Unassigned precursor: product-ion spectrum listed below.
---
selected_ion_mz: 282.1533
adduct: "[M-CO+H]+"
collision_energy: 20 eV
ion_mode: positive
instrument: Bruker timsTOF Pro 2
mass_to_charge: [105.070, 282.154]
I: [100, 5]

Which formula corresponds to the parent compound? C16H23NO3S. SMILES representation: CCCN(C(=O)Cc1ccccc1C)C1CCS(=O)(=O)C1.
